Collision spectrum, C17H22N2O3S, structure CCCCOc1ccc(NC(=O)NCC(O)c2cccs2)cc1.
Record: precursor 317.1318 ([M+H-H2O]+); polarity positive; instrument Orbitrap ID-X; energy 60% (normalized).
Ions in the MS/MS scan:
INTENSE (>30%): 126.037 99.026 97.010 93.057
MODERATE (5-30%): 108.044 82.065 65.038
FAINT (<5%): 110.060 109.010 80.049 59.990
